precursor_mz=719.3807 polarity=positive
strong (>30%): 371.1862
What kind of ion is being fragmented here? [2M+Na]+
Which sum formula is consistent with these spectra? C18H25FN4O2
Instrument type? Bruker timsTOF Pro 2
Which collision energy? 20 eV
CCS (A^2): 262.6
